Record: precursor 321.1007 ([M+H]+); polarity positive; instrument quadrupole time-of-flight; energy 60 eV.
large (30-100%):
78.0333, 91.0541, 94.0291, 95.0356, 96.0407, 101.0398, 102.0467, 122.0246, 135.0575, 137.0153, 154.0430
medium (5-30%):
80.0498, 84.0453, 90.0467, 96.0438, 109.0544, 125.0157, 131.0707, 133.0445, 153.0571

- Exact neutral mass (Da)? 320.0928
- Which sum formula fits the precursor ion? C16H18ClN2O3+
- Determine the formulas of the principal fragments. 154.0430 C8H9ClN+; 137.0153 C8H6Cl+; 122.0246 C6H4NO2+; 102.0467 C8H6+; 101.0398 C8H5+; 94.0291 C5H4NO+; 91.0541 C7H7+; 78.0333 C5H4N+
- m/z 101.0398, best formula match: C8H5+
- Lost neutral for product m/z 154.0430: C8H9NO3
- Anything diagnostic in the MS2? 125.0157 = chlorobenzyl, 91.0541 = benzyl/tropylium
- What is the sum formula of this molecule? C16H17ClN2O3
- IHD? 9
- Functional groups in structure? amide; phenol; methoxy; benzene ring; pyridine; aryl chloride
- SMILES: COCC(c1ccc(Cl)cc1)N(C)C(=O)c1ccc(O)nc1
